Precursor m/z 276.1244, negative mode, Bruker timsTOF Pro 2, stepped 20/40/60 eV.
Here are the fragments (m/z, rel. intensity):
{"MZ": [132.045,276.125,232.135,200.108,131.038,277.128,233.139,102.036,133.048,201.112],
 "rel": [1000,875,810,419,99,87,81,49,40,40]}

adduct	[M-H]-
formula	C15H19NO4
fragments	232.135 C14H18NO2-; 200.108 C13H14NO-; 132.045 C8H6NO-
smiles	COCc1ccccc1C(=O)N1CCCC(C(=O)O)C1
